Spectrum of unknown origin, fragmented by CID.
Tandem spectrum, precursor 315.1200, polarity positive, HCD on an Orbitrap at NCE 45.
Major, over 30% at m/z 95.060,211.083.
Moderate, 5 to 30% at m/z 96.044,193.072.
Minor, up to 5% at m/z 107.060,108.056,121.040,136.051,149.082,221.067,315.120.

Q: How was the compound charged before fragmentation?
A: [M+H]+
Q: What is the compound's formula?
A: C14H14N6O3
Q: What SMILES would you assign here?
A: c12c(=O)n(C)c(=O)n(C)c1ncn2CC(=O)Nc1ccncc1
Q: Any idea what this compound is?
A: 2-(1,3-dimethyl-2,6-dioxo-1,2,3,6-tetrahydro-7H-purin-7-yl)-N-(4-pyridinyl)acetamide
